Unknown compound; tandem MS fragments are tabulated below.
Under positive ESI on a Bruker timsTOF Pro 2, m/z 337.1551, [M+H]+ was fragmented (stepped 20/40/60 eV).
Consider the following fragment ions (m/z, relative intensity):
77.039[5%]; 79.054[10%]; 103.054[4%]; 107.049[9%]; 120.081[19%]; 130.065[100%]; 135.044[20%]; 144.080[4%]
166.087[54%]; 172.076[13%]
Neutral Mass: 336.1474
Precursor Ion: C20H21N2O3+
Fragments: 172.076 C11H10NO+; 166.087 C9H12NO2+; 135.044 C8H7O2+; 130.065 C9H8N+; 120.081 C8H10N+
Diagnostic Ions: 77.039 = phenyl
Formula: C20H20N2O3
Rdbe: 12
Groups: carboxylic acid; amide; benzene ring; indole
Smiles: CN(C(=O)CCc1ccc2[nH]ccc2c1)C(C(=O)O)c1ccccc1
